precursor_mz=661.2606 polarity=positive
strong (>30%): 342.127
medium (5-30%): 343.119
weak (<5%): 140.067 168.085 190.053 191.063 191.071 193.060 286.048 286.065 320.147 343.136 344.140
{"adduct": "[2M+Na]+", "neutral_mass": "319.1354", "formula": "C16H21N3O2S", "smiles": "CCC(C)c1cc(C(=O)N2CCCCC2c2nccs2)on1", "name": "1-[3-(butan-2-yl)-1,2-oxazole-5-carbonyl]-2-(1,3-thiazol-2-yl)piperidine", "instrument": "Bruker timsTOF Pro 2", "collision_energy": "60 eV", "ccs": "255.0"}
